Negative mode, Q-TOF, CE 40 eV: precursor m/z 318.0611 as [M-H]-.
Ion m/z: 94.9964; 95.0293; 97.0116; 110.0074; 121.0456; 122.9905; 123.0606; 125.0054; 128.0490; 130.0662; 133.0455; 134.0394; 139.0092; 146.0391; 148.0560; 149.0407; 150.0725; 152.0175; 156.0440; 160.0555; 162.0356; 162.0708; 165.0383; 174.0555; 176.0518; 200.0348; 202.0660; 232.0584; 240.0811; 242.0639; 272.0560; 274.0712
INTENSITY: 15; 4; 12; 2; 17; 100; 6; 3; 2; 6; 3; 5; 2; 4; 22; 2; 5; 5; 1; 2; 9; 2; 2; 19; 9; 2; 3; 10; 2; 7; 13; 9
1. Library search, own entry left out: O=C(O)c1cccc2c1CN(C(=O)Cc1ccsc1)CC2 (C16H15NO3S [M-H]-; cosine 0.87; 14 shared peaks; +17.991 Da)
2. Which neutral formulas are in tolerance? C16H14FNO3S (+1.7 ppm), C7H19FN5O2PS2 (-5.7 ppm), C10H14ClF4N3O2 (-8.4 ppm); 68 CHNOPSFCl formulas within 10 ppm
3. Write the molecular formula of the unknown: C16H14FNO3S
4. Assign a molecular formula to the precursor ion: C16H13FNO3S-
5. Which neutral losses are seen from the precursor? CH2O2 (formic acid (or H2O + CO)) to 272.0560
6. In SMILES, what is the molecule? O=C(O)c1ccc(F)c2c1CN(C(=O)Cc1ccsc1)CC2
